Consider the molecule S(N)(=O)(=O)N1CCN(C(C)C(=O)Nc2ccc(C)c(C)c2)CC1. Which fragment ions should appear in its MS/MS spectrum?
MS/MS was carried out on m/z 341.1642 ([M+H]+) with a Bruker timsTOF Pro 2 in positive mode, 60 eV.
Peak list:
mz[70.065] = 13
mz[82.065] = 11
mz[83.060] = 4
mz[84.068] = 9
mz[84.081] = 36
mz[97.076] = 9
mz[111.092] = 10
mz[113.108] = 100
mz[192.081] = 7
